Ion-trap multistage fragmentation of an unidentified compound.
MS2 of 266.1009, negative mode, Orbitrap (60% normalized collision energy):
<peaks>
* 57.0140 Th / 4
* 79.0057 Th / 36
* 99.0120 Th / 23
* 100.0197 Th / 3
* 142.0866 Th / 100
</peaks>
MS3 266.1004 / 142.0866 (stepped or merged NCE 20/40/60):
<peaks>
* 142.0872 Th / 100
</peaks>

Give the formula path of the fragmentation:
C11H15F3NO3-, minus C4H3F3O gives C7H12NO2-
- Ionization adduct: [M-H]-
- MolecularFormula: C11H16F3NO3
- Structure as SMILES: CC1(C(=O)O)CCCN(C(=O)CCC(F)(F)F)C1
- Name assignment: 3-methyl-1-(4,4,4-trifluorobutanoyl)piperidine-3-carboxylic acid
